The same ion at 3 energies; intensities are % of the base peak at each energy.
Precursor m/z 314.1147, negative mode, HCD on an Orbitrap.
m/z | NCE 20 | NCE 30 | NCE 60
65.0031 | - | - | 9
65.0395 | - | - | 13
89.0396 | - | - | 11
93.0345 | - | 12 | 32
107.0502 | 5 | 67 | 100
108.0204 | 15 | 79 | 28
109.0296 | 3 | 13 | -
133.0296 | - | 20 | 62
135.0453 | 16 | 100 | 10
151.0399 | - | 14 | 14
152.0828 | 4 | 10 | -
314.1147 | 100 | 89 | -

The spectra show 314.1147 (C16H16N3O4-) as the strongest signal at low energy, with 107.0502 (C7H7O-) taking its place at high energy.
Question: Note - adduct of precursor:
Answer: [M-H]-
Question: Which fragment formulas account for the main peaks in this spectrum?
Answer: 151.0399 C8H7O3-, 135.0453 C8H7O2-, 133.0296 C8H5O2-, 109.0296 C6H5O2-, 108.0204 C4H2N3O-, 107.0502 C7H7O-, 93.0345 C6H5O-, 89.0396 C7H5-
Question: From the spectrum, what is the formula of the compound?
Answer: C16H17N3O4
Question: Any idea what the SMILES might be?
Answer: O=C(Cc1ccc2c(c1)OCO2)Nc1cnn(C2CCOC2)c1
